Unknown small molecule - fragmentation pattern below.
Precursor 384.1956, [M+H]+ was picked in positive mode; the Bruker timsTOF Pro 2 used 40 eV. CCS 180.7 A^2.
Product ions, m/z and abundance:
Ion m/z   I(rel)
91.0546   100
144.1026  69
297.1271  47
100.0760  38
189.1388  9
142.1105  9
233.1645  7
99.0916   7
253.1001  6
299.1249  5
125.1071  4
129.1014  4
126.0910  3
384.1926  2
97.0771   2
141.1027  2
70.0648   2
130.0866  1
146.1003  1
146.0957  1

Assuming [M+H]+, what neutral mass results? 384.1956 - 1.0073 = 383.1883 Da.
Searched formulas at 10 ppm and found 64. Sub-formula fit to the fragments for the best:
C16H23F2N7O2 +0.5 ppm, 98%
C17H27FN5O2P -0.8 ppm, 98%
C18H29N3O4S +1.2 ppm, 99%
C13H24F3N7O3 -2.5 ppm, 96%
C11H26FN9O3S +5.2 ppm, 98%
Formula C18H29N3O4S matches the most product ion signal (+1.2 ppm, 6 rings plus double bonds).
Subformula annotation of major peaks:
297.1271 C14H21N2O3S+, loss of morpholine (C4H9NO)
144.1026 C7H14NO2+, loss of C11H16N2O2S
142.1105 C7H14N2O+, loss of C11H16NO3S
100.0760 C5H10NO+, loss of C13H20N2O3S; methylene-morpholinium
91.0546 C7H7+, loss of C11H23N3O4S; benzyl/tropylium
Candidate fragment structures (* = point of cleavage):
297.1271 *CC(O)CN1CCN(S(=O)(=O)Cc2ccccc2)CC1
144.1026 *CC(O)CN1CCOCC1
142.1105 *CC(O)CN1CCN(*)CC1
100.0760 *CN1CCOCC1
Compound: 1-(morpholin-4-yl)-3-(4-phenylmethanesulfonylpiperazin-1-yl)propan-2-ol. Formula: C18H29N3O4S. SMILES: O=S(=O)(Cc1ccccc1)N1CCN(CC(O)CN2CCOCC2)CC1.
